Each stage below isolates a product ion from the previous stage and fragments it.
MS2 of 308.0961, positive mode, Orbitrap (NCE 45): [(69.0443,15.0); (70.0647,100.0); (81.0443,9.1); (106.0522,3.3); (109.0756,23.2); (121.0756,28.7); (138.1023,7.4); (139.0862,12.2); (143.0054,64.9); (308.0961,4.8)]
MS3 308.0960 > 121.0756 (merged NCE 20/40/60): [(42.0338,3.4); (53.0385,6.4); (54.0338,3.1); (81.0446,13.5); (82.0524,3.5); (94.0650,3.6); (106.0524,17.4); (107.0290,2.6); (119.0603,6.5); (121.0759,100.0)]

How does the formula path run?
C15H16ClFN3O+ -(C8H7ClFNO)-> C7H9N2+
1. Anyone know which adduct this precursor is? [M+H]+
2. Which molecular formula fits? C15H15ClFN3O
3. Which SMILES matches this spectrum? O=C(Cc1c(F)cccc1Cl)N1CC(Cn2ccnc2)C1
